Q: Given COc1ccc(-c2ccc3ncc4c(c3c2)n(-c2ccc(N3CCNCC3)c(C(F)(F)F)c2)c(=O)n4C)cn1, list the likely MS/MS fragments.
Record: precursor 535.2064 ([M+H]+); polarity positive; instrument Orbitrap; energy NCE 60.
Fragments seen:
mz,intensity,formula
56.0494,18,C3H6N+
130.0651,17,
143.0731,32,
167.0731,27,
169.0763,100,
170.0841,44,
183.0921,29,
264.0772,23,
277.1094,19,
404.1515,44,
420.1466,20,C25H18N5O2+
433.1547,19,
459.1575,19,
464.1340,23,C24H17F3N5O2+
478.1497,37,C25H19F3N5O2+
535.2073,58,C28H26F3N6O2+
